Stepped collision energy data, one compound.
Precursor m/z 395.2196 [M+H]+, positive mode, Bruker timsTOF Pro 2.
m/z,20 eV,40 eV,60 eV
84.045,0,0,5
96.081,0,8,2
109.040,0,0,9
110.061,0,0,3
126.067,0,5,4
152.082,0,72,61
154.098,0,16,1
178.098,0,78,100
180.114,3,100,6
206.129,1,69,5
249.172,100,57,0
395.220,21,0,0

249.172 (C13H21N4O+) rules the low-energy spectrum, and 178.098 (C9H12N3O+) rules the high-energy one.
Fragmentation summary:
249.172 C13H21N4O+; 206.129 C11H16N3O+; 180.114 C9H14N3O+; 178.098 C9H12N3O+; 154.098 C7H12N3O+; 152.082 C7H10N3O+
What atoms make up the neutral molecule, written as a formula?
C21H26N6O2
Output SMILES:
CCOc1cc(C)nc(N2CCN(C(C)c3nc4ccccc4c(=O)[nH]3)CC2)n1
